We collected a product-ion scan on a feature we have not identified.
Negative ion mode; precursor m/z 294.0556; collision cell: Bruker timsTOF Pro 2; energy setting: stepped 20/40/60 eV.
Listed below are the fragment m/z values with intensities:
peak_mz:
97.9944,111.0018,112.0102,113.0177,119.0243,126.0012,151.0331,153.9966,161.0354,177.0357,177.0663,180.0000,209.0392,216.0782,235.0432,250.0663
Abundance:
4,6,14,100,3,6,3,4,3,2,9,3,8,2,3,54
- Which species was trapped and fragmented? [M-H]-
- Best-fit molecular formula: C12H13N3O4S
- Best-matching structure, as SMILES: CCc1noc(C)c1C(=O)NCc1nc(C(=O)O)cs1
